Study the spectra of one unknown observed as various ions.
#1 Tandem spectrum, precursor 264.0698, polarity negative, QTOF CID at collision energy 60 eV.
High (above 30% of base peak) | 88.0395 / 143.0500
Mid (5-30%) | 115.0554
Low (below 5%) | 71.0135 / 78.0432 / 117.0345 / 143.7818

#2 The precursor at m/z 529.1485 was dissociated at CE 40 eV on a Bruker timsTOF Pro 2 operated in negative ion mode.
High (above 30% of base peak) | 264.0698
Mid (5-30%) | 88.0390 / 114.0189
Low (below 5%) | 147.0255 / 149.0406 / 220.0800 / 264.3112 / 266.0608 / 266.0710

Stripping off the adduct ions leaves 265.0771 from 264.0698 as [M-H]-, 265.0779 from 529.1485 as [2M-H]-.
- Molecular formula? C13H15NO3S
- Major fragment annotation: from the [M-H]- precursor, 143.0500 C10H7O-, 115.0554 C9H7-, 88.0395 C3H6NO2-
- SMILES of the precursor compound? CC(NC(=O)C1SCCc2ccccc21)C(=O)O
